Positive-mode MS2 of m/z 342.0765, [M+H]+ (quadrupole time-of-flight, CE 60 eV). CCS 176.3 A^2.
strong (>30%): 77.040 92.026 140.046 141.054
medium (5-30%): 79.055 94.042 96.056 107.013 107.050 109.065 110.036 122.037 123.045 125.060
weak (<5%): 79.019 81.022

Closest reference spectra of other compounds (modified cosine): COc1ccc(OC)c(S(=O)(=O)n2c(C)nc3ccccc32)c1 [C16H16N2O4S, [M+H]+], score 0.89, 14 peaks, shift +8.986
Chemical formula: C13H15N3O6S
Which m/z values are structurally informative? 77.040 = phenyl
How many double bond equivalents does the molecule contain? 8
Identify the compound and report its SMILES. COc1ccc(OC)c(S(=O)(=O)Nc2cc(C(=O)O)n(C)n2)c1
